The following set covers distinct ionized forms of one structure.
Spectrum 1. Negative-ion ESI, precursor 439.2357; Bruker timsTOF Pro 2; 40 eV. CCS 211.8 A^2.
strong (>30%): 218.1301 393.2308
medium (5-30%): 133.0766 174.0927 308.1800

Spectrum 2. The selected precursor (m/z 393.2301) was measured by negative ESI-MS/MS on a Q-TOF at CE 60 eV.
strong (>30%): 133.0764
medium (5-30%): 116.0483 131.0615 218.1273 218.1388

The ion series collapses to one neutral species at 394.2375 from 439.2357 as [M+HCOO]-; 394.2374 from 393.2301 as [M-H]-.
{"formula": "C23H30N4O2", "fragments": "from the [M-H]- precursor, 218.1273 C12H16N3O-, 133.0764 C8H9N2-, 131.0615 C8H7N2-", "smiles": "CC(C)NC(=O)c1cnn2c1CC(CNC(=O)c1ccc3c(c1)CCCC3)CC2"}
